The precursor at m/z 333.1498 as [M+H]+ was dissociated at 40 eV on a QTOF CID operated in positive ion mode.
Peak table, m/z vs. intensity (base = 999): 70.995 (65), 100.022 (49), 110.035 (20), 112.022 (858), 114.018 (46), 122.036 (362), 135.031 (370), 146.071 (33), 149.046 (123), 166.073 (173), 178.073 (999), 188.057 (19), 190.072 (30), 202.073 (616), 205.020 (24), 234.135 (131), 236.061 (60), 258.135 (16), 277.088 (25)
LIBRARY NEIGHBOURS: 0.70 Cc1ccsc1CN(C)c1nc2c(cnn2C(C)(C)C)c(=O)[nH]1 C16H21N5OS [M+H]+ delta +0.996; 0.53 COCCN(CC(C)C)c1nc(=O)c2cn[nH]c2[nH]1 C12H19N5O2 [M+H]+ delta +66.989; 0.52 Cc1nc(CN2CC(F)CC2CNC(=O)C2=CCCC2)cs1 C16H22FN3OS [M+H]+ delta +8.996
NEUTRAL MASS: 332.1419
FORMULA: C15H20N6OS
FRAGMENTS: 202.073 C9H8N5O+; 178.073 C7H8N5O+; 112.022 C5H6NS+
SMILES: Cc1ncc(CN(C)c2nc3c(cnn3C(C)(C)C)c(=O)[nH]2)s1
